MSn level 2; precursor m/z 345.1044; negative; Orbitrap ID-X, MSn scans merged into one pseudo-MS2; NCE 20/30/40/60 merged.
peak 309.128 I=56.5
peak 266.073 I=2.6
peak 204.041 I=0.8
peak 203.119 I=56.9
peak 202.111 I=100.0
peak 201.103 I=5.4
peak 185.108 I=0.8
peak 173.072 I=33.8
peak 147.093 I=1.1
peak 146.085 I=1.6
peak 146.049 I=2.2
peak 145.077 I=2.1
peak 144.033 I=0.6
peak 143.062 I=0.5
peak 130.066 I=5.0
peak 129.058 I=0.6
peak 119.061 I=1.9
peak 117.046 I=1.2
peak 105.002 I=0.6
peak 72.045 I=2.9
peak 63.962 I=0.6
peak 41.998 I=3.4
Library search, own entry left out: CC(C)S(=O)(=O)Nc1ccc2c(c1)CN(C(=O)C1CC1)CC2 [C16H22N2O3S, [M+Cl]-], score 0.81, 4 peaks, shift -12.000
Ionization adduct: [M+Cl]-
Formula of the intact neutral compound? C15H22N2O3S
What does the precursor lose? ClH (hydrogen chloride) to 309.128
Can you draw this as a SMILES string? CCC(=O)N1CCCc2cc(NS(=O)(=O)C(C)C)ccc21
